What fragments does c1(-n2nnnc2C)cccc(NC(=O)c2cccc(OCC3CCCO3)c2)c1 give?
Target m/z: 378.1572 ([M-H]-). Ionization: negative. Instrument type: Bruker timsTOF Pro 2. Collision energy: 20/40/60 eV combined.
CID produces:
92.0268: 66 / 104.0379: 35 / 145.0642: 96 (C10H9O-) / 158.0362: 180 / 172.0518: 338 / 236.0826: 33 / 249.0585: 39 / 250.0665: 39 / 264.0795: 465 / 335.1382: 58 / 350.1524: 371 / 378.1578: 999 (C20H20N5O3-)
CCS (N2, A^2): 202.5
